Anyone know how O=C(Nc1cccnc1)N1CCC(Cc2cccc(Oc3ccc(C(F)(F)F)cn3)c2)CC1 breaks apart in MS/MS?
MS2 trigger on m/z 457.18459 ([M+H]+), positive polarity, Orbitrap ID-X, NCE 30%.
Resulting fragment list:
121.03927 [999] [C6H5N2O+] 252.06273 [49] [C13H9F3NO+] 317.14591 [24] [C18H19F2N2O+] 320.12610 [31] [C18H17F3NO+] 337.15253 [453] [C18H20F3N2O+] 345.12103 [105] [C19H16F3N2O+] 363.13184 [205] [C19H18F3N2O2+] 457.18433 [23] [C24H24F3N4O2+]
